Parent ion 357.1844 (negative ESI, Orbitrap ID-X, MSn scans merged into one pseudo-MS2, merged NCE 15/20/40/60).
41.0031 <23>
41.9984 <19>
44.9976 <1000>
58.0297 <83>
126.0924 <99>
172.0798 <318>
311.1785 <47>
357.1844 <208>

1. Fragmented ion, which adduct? [M+HCOO]-
2. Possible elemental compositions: C13H26F2N2O4 (+0.4 ppm), C9H25FN8OS (+1.9 ppm), C16H28N2O2S (-3.0 ppm); 13 CHNOPSFCl formulas within 5 ppm
3. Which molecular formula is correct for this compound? C16H28N2O2S
4. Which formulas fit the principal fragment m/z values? 311.1785 C16H27N2O2S-, 172.0798 C8H14NOS-, 126.0924 C7H12NO-, 58.0297 C2H4NO-
5. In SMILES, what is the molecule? O=C(CCSCCC(=O)NC1CCCC1)NC1CCCC1
